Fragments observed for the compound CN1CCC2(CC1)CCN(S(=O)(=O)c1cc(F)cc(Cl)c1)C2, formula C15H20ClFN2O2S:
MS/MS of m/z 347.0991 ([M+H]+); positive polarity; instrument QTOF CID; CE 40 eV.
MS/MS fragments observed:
LARGE [>30%]: 112.1124 347.1002 | MEDIUM [5-30%]: 83.0737 96.0815 110.0970 123.1044 153.1390 | SMALL [<5%]: 82.0656 122.0974 126.1157
CCS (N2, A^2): 183.7
